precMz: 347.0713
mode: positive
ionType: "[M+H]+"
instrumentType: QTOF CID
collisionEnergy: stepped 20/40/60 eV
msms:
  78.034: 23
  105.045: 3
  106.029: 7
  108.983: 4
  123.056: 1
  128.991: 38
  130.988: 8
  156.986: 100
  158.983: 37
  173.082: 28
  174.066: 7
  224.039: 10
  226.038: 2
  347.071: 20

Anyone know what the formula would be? C16H12ClFN4O2. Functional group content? amide, benzene ring, pyridine, aryl fluoride, aryl chloride. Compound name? 5-chloro-2-fluoro-N-{2-[5-(pyridin-2-yl)-1,2,4-oxadiazol-3-yl]ethyl}benzamide. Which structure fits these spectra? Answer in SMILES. O=C(NCCc1noc(-c2ccccn2)n1)c1cc(Cl)ccc1F.
